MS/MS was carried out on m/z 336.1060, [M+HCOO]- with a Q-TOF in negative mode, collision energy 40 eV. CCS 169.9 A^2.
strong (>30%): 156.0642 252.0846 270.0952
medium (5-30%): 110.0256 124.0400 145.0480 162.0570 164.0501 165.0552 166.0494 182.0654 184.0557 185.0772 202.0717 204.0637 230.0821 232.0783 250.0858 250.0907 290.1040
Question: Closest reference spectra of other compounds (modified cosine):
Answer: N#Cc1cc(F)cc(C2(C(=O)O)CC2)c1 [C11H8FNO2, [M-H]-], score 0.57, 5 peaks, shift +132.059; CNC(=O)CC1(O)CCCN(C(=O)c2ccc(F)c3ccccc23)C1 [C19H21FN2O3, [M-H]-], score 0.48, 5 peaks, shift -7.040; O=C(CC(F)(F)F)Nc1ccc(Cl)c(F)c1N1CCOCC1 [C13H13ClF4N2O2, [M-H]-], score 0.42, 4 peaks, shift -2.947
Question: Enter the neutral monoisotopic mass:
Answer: 291.1082
Question: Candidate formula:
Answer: C13H16F3NO3
Question: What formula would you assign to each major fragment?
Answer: 270.0952 C13H14F2NO3-; 252.0846 C13H12F2NO2-; 232.0783 C13H11FNO2-; 230.0821 C13H12NO3-; 204.0637 C9H9F3NO-; 165.0552 C9H9O3-; 156.0642 C5H9F3NO-; 124.0400 C6H6NO2-
Question: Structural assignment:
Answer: O=C(NCC1(O)CCCC(C(F)(F)F)C1)c1ccco1
